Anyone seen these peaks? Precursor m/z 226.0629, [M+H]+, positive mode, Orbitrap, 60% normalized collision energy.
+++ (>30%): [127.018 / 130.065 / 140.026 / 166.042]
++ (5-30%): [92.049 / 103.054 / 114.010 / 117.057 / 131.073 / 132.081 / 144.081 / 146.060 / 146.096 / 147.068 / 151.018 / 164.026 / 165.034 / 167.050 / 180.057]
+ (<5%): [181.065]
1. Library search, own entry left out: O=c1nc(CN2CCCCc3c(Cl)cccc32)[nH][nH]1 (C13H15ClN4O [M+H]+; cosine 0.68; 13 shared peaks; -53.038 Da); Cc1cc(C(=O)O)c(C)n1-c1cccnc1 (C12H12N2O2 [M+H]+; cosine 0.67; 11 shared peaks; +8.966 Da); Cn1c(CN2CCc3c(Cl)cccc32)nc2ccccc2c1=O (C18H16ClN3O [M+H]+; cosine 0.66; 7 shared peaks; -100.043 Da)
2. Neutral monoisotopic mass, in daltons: 225.0557
3. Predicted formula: C11H12ClNO2
4. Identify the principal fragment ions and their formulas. 166.042 C9H9ClN+, 140.026 C7H7ClN+, 130.065 C9H8N+
5. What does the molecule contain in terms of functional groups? carboxylic acid; pyridine; aryl chloride
6. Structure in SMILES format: CC1(C)C(C(=O)O)C1c1ccncc1Cl
